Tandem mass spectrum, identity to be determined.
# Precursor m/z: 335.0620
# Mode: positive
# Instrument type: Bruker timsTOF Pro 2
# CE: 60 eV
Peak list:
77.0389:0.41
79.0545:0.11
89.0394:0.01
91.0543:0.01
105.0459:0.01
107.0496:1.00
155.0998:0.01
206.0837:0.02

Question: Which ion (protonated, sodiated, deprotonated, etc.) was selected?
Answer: [M+H]+
Question: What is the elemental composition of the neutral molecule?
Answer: C16H15ClN2O2S
Question: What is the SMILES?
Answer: CCS(=O)(=O)c1ccc(CNc2c(Cl)cccc2C#N)cc1
